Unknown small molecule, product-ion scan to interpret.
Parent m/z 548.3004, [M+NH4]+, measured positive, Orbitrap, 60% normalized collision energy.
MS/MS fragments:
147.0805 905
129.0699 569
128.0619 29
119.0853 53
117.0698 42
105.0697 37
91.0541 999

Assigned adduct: [M+NH4]+. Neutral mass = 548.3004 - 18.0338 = 530.2666 Da.
Formula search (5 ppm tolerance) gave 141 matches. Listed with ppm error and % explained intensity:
C31H40F2O3S -0.1 ppm, 100%
C27H31FN10O -0.1 ppm, 100%
C23H36F2N6O6 +0.3 ppm, 100%
C33H38O6 -0.5 ppm, 100%
C29H35ClN8 -1.4 ppm, 100%
Coverage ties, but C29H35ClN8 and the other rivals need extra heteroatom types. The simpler C33H38O6 is right (-0.5 ppm; RDBE 15).
The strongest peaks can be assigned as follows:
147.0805 C10H11O+, loss of C23H31NO5
129.0699 C10H9+, loss of C23H33NO6
119.0853 C9H11+, loss of C24H31NO6
117.0698 C9H9+, loss of C24H33NO6
105.0697 C8H9+, loss of C25H33NO6
91.0541 C7H7+, loss of C26H35NO6; benzyl/tropylium
Identified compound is Glycerol phenylbutyrate; C33H38O6; c1ccccc1CCCC(=O)OCC(COC(=O)CCCc1ccccc1)OC(=O)CCCc1ccccc1
Assigned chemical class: Glycerolipids / Triradylcglycerols
